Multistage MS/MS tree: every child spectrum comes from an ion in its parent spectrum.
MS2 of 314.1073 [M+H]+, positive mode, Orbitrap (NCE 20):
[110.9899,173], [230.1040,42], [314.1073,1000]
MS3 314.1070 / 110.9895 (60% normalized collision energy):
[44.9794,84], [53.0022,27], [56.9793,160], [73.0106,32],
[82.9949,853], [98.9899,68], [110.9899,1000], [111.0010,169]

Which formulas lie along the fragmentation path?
C15H16N5OS+, minus C10H13N5 gives C5H3OS+
1. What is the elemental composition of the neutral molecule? C15H15N5OS
2. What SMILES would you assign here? n1nc2ccccn2c1N1CCN(C(=O)c2cccs2)CC1
3. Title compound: 1-(THIOPHENE-2-CARBONYL)-4-{[1,2,4]TRIAZOLO[4,3-A]PYRIDIN-3-YL}PIPERAZINE
